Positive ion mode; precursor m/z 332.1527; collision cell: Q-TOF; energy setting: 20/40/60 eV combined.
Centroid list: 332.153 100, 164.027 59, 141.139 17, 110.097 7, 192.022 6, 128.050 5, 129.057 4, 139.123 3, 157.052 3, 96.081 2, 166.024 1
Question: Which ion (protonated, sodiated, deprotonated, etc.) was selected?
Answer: [M+H]+
Question: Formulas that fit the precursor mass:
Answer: C11H21F4N5S (+0.1 ppm), C18H22ClN3O (+0.9 ppm), C13H27F2NO2S2 (+0.9 ppm); 44 CHNOPSFCl formulas within 10 ppm
Question: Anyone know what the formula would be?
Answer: C18H22ClN3O
Question: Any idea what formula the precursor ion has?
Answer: C18H23ClN3O+
Question: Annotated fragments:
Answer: 164.027 C9H7ClN+; 141.139 C8H17N2+; 110.097 C7H12N+
Question: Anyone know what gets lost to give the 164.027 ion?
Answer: C9H16N2O
Question: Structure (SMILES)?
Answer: c12ccc(Cl)cc1c(CC(=O)N1CCCC3CN(C)CC31)c[nH]2
